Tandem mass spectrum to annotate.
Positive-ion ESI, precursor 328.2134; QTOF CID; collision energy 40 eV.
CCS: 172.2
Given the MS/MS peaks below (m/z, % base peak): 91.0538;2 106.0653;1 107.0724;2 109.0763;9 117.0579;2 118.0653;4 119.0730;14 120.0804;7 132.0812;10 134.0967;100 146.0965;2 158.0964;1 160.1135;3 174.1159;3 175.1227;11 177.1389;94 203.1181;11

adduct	[M+H]+
formula	C18H25N5O
smiles	Cc1ccccc1N1CCN(C(=O)NCCc2cnn(C)c2)CC1
